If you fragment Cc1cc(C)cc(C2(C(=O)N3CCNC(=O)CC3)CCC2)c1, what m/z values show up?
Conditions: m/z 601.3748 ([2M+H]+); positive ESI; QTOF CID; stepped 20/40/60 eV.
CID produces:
ABUNDANT (above 30% of base peak):
159.1178; 301.1920
LESS ABUNDANT (5-30%):
115.0874; 131.0867
LOW ABUNDANCE (below 5%):
86.0603
